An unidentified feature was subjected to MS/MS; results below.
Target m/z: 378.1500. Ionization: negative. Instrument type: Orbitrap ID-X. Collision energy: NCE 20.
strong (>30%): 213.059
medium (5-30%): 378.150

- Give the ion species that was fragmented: [M-H]-
- So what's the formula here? C18H23ClFN5O
- Canonical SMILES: CC(C)Cn1cc(NC(=O)N2CCN(c3ccc(F)cc3Cl)CC2)cn1
